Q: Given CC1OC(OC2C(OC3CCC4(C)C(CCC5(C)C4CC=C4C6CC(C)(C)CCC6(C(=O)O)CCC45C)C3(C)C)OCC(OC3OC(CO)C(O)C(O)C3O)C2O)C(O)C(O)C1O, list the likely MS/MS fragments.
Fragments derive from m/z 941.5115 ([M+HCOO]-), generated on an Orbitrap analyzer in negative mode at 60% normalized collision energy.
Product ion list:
59.0133 22
71.0132 21
85.0289 23
455.3508 100
569.3896 20
587.3967 17
